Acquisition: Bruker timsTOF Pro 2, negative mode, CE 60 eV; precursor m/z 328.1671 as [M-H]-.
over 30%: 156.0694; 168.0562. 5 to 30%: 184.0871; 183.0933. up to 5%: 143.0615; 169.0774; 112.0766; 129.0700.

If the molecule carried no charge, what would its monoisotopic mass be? 329.1739. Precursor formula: C18H22N3O3-. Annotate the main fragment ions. 184.0871 C11H10N3-, 183.0933 C12H11N2-, 169.0774 C11H9N2-, 168.0562 C10H6N3-, 156.0694 C10H8N2-, 143.0615 C9H7N2-, 112.0766 C6H10NO-. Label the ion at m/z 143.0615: C9H7N2-. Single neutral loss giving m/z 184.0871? C7H12O3. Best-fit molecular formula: C18H23N3O3. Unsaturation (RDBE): 9. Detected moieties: carboxylic acid; tertiary amine; benzene ring; morpholine; pyrazole. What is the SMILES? CC1(C)CN(Cc2cc(-c3ccccc3)n[nH]2)CC(CC(=O)O)O1. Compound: 2-{6,6-dimethyl-4-[(3-phenyl-1H-pyrazol-5-yl)methyl]morpholin-2-yl}acetic acid.
